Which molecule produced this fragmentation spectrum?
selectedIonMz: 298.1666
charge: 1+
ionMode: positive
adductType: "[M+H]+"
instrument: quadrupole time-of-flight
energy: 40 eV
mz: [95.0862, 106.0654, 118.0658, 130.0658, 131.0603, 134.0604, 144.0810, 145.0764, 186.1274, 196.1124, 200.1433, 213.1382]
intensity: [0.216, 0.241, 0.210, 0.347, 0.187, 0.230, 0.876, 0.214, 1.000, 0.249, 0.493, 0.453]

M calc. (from [M+H]+): 298.1666 - 1.0073 = 297.1593 Da
Searched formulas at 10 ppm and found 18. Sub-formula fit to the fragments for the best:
C8H21ClFN9 +0.3 ppm, 66%
C16H19N5O +1.2 ppm, 100%
C13H20FN5O2 -2.6 ppm, 100%
C14H24N3O2P -4.3 ppm, 85%
C9H24N5O4P +9.2 ppm, 54%
Candidate C16H19N5O preferred (+1.2 ppm, RDBE 10); candidates such as C13H20FN5O2 achieve the same coverage only with more heteroatom kinds.
Fragment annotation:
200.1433 C14H18N+, loss of C2H2N4O
196.1124 C14H14N+, loss of C2H6N4O
186.1274 C13H16N+, loss of C3H4N4O
144.0810 C10H10N+, loss of C6H10N4O
134.0604 C8H8NO+, loss of C8H12N4
130.0658 C9H8N+, loss of C7H12N4O
118.0658 C8H8N+, loss of C8H12N4O
106.0654 C7H8N+, loss of C9H12N4O
95.0862 C7H11+, loss of C9H9N5O
Assign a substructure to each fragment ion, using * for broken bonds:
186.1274 *N1c2ccccc2C2(C)CCCCC12
95.0862 *C1CCCCC1(*)C
Final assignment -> 1-[(4aS,9aS)-4a-methyl-2,3,4,4a,9,9a-hexahydro-1H-carbazol-9-yl]-2-(1H-1,2,3,4-tetrazol-1-yl)ethan-1-one, C16H19N5O, CC12CCCCC1N(C(=O)Cn1cnnn1)c1ccccc12
Can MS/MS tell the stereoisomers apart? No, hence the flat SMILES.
